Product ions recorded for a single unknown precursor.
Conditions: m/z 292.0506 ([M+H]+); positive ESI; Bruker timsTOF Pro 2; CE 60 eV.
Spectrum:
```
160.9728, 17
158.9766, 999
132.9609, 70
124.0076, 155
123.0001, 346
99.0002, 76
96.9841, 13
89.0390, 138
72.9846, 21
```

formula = C12H15Cl2NO3
smiles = CC(CO)(CO)NC(=O)Cc1cccc(Cl)c1Cl
